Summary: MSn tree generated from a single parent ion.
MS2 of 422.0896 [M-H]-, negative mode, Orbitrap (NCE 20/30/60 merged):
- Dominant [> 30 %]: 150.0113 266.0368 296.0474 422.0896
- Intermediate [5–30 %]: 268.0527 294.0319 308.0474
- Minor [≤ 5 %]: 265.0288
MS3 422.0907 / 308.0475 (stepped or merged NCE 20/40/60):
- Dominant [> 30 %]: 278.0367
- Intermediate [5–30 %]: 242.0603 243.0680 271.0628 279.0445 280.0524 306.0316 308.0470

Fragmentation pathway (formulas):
C22H17ClN3O4-, minus C4H6N2O2 gives C18H11ClNO2-
{"formula": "C22H18ClN3O4", "smiles": "CN1CC(=O)N2C(Cc3cc4c(cc3C2c2c[nH]c3ccc(Cl)cc23)OCO4)C1=O"}
